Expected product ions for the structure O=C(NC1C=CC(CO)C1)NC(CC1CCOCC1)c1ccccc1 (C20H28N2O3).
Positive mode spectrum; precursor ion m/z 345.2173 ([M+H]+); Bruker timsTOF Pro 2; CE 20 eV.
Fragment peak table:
# DOMINANT (30-100%)
189.128 171.118
# INTERMEDIATE (5-30%)
249.161 79.055 157.098 143.087 129.071 145.102 114.092 345.218 91.052
# MINOR (0-5%)
161.097
